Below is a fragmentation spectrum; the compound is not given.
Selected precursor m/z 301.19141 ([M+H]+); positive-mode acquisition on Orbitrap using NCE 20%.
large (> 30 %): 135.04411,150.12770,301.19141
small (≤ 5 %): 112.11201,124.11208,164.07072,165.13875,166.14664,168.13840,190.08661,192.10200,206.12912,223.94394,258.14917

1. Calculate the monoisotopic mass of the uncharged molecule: 300.1838
2. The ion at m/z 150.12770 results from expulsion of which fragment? C8H9NO2
3. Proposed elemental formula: C18H24N2O2
4. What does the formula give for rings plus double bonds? 8
5. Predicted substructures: amide; methoxy; tertiary amine; benzene ring; pyrrolidine
6. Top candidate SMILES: COc1ccccc1C(=O)N1CC(N2CC3CCCC3C2)C1
